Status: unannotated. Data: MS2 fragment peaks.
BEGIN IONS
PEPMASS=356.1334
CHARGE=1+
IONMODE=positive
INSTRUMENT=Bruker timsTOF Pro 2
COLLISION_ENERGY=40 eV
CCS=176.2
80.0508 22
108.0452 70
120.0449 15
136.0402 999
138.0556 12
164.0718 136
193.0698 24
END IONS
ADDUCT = [M+H]+
FORMULA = C15H16F3N5O2
GROUPS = amide; pyridine; trifluoromethyl
SMILES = O(CC)c1nc(C)ccc1C(=O)N1CCn2c(nnc2C(F)(F)F)C1
NAME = 2-ethoxy-6-methyl-3-[3-(trifluoromethyl)-5H,6H,7H,8H-[1,2,4]triazolo[4,3-a]pyrazine-7-carbonyl]pyridine
